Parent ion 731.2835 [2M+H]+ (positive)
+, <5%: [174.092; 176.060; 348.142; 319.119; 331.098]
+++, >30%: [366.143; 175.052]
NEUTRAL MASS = 365.1376
FORMULA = C20H19N3O4
PRECURSOR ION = C40H39N6O8+
FRAGMENTS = 366.143 C20H20N3O4+; 175.052 C9H7N2O2+
GROUPS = carboxylic acid, amide, benzene ring, pyrrolidine, imidazole
SMILES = O=C(c1ccc2[nH]c(=O)n(C)c2c1)N1CC(C(=O)O)C(c2ccccc2)C1
INSTRUMENT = Bruker timsTOF Pro 2
COLLISION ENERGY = 40 eV
CCS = 264.7
